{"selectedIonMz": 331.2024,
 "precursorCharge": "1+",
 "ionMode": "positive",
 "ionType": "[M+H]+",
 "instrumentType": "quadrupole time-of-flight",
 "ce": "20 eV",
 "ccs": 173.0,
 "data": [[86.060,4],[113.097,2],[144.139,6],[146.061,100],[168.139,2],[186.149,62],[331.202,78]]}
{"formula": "C19H26N2O3", "rdbe": "8", "smiles": "C(C(=O)N(C)CCC1CCOCC1)C1CC(=O)Nc2ccccc21", "name": "N-methyl-N-[2-(oxan-4-yl)ethyl]-2-(2-oxo-1,2,3,4-tetrahydroquinolin-4-yl)acetamide"}
